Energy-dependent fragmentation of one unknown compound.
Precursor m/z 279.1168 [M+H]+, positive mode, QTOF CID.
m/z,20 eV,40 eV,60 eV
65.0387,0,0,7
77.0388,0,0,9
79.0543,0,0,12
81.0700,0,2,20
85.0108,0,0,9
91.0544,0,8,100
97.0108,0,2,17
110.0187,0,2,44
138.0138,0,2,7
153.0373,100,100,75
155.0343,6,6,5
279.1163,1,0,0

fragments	153.0373 C8H9OS+; 110.0187 C6H6S+; 97.0108 C5H5S+
formula	C14H18N2O2S
smiles	CCc1cc(C(=O)N(C)Cc2cc(C)on2)sc1C
